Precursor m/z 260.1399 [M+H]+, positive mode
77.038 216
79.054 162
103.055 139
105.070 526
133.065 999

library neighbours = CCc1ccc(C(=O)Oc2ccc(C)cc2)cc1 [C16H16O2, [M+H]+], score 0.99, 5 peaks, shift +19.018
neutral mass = 259.1321
formula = C14H17N3O2
smiles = Cc1cc(C)cc(C(=O)N(C)CCc2ncon2)c1
instrument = Bruker timsTOF Pro 2
collision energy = stepped 20/40/60 eV
ccs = 160.5
